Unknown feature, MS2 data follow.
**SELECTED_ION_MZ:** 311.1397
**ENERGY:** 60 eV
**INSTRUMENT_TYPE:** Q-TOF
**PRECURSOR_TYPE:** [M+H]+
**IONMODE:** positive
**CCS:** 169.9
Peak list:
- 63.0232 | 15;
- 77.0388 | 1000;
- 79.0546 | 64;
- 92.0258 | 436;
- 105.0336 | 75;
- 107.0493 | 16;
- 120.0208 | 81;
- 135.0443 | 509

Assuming [M+H]+, what neutral mass results? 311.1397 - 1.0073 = 310.1324 Da.
Elemental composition C18H18N2O3 (+2.2 ppm, RDBE 11), picked from 39 formulas within 10 ppm.
Formulas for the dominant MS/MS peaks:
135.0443 C8H7O2+, loss of C10H12N2O; methylenedioxybenzyl or methoxybenzoyl
120.0208 C7H4O2+, loss of C11H15N2O
105.0336 C7H5O+, loss of C11H14N2O2; benzoyl
92.0258 C6H4O+, loss of C12H15N2O2
79.0546 C6H7+, loss of C12H12N2O3
77.0388 C6H5+, loss of C12H14N2O3; phenyl
Each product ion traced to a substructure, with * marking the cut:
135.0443 *C(=O)c1ccccc1OC
120.0208 *Oc1ccccc1C(*)=O
105.0336 *c1ccccc1OC
92.0258 *Oc1ccccc1*
Compound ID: 5-(2-methoxybenzoyl)-3-methyl-2,3,4,5-tetrahydro-1H-1,5-benzodiazepin-2-one; molecular formula C18H18N2O3; SMILES COc1ccccc1C(=O)N1CC(C)C(=O)Nc2ccccc21
